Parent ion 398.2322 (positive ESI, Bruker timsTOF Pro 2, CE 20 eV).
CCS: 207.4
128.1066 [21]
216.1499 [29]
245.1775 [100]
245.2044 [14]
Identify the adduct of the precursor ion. [M+K]+
Calc. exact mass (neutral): 359.2685
Anyone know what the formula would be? C20H33N5O
What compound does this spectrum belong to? 1-[cyclopropyl(methyl)amino]-3-{4-[4-(pyrrolidin-1-yl)pyrimidin-2-yl]piperidin-1-yl}propan-2-ol
Inferred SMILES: CN(CC(O)CN1CCC(c2nccc(N3CCCC3)n2)CC1)C1CC1
